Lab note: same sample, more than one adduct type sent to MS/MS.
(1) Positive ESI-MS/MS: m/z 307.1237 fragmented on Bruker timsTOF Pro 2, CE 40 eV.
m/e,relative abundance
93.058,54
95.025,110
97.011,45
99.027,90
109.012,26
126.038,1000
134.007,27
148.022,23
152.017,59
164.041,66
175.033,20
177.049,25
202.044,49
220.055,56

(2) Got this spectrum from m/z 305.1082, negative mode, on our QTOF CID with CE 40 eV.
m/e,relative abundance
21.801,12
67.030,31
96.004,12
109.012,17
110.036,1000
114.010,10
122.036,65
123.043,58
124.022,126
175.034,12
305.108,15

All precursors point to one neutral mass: 306.1164 from 307.1237 as [M+H]+; 306.1155 from 305.1082 as [M-H]-.
Give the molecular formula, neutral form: C14H18N4O2S. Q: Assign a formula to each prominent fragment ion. from the [M-H]- precursor, 124.022 C6H6NS-, 122.036 C5H4N3O-, 110.036 C4H4N3O-, 67.030 C3H3N2-. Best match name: N-[2-(morpholin-4-yl)-2-(thiophen-2-yl)ethyl]-1H-imidazole-2-carboxamide. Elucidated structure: O=C(NCC(c1cccs1)N1CCOCC1)c1ncc[nH]1.
